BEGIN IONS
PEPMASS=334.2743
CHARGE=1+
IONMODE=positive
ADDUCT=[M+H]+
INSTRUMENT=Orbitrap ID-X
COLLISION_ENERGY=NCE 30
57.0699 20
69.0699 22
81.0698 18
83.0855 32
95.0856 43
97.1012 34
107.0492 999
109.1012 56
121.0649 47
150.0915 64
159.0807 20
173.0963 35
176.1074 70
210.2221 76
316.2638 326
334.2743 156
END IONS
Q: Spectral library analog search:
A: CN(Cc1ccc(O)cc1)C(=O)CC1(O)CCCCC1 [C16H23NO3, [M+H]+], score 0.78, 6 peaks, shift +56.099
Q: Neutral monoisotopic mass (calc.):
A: 333.2668
Q: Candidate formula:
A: C21H35NO2
Q: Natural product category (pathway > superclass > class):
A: Alkaloids > Peptide alkaloids
Q: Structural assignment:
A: CCC(C)CC(C)C=CCCC(O)C(Cc1ccc(O)cc1)NC
Q: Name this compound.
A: 4-[(E)-3-Hydroxy-8,10-dimethyl-2-(methylamino)dodec-6-enyl]phenol
